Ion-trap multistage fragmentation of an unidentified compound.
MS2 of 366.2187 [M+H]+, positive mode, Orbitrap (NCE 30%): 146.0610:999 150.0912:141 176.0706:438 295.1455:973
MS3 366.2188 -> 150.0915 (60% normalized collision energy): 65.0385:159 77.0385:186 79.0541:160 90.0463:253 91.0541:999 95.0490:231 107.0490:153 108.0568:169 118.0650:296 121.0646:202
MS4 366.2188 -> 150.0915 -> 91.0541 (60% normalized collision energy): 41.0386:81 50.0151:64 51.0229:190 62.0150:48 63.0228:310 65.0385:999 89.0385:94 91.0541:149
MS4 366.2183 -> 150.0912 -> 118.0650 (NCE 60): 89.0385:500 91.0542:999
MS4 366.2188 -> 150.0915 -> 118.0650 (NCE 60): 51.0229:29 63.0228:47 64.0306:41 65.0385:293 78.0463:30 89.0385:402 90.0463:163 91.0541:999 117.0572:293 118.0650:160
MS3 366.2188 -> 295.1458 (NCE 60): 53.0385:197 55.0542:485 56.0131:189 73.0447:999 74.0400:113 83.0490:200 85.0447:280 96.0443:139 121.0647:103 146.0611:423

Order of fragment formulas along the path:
C19H29FN3O3+ -(C10H17FN2O2)-> C9H12NO+ -(C2H5NO)-> C7H7+
C19H29FN3O3+ -(C10H17FN2O2)-> C9H12NO+ -(CH4O)-> C8H8N+
C19H29FN3O3+ -(C10H17FN2O2)-> C9H12NO+ -(CH4O)-> C8H8N+
C19H29FN3O3+ -(C4H9N)-> C15H20FN2O3+
1. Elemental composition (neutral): C19H28FN3O3
2. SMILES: COc1ccccc1C(CNC(=O)N1CCC(F)(CO)C1)N1CCCC1
